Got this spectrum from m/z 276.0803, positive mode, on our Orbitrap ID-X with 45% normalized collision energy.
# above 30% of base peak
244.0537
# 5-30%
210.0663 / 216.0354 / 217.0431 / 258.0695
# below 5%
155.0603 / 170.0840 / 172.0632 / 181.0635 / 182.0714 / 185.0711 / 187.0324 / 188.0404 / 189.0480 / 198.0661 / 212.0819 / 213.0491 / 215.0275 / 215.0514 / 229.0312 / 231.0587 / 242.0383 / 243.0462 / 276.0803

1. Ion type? [M+H]+
2. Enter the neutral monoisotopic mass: 275.0728
3. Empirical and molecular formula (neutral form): C13H13N3O2S
4. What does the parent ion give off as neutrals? H2O (water) to 258.0695; CH4O (methanol) to 244.0537
5. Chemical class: Bipyridines and oligopyridines
6. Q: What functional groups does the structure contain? methoxy, thioether, pyridine
7. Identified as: Collismycin A
8. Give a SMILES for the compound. COc1cc(-c2ccccn2)nc(C=NO)c1SC
